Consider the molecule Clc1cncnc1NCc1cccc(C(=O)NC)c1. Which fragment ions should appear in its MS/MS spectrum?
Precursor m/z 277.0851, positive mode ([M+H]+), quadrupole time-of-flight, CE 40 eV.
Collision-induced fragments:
strong at m/z 91.0547 [C7H7+], 119.0496 [C8H7O+], 148.0763 [C9H10NO+].
medium at m/z 120.0815 [C8H10N+], 182.0720 [C11H8N3+], 191.0376, 218.0488 [C11H9ClN3+], 246.0435 [C12H9ClN3O+].
weak at m/z 77.0394 [C6H5+], 79.0549 [C6H7+], 93.0701 [C7H9+], 112.9907 [C4H2ClN2+], 118.0658 [C8H8N+], 140.0014 [C5H3ClN3+], 142.0177 [C5H5ClN3+], 190.0298.
Collision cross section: 167.0
